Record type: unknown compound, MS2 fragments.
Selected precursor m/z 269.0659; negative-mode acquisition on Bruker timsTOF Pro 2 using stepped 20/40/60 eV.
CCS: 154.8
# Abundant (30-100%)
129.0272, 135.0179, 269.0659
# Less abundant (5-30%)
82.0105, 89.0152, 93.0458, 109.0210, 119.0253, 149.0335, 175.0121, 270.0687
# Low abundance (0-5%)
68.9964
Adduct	[M-H]-
Formula	C11H9F3N4O
Smiles	O=C(Cn1ccc(C(F)(F)F)n1)Nc1cccnc1
